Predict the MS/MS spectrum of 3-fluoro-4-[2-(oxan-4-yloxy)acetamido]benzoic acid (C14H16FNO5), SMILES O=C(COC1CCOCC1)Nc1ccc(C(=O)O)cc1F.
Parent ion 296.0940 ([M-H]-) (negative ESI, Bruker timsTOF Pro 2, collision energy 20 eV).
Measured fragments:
strong (>30%): 147.0323 [C8H5NO2-] 191.0220 [C9H5NO4-] 232.0974 [C13H14NO3-] 296.0934 [C14H15FNO5-]
medium (5-30%): 118.0288 [C7H4NO-] 252.1030 [C13H15FNO3-] 276.0867 [C14H14NO5-]
weak (<5%): 162.0193 [C8H4NO3-]
CCS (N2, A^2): 201.7
